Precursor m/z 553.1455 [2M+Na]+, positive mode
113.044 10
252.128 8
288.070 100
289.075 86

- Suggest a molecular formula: C13H15NO3S
- What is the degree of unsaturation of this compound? 7
- Structure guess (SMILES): CCC1CN(S(=O)(=O)c2cccc3ccoc23)C1
- MS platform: Bruker timsTOF Pro 2
- Which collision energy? 60 eV
- Collision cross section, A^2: 228.6
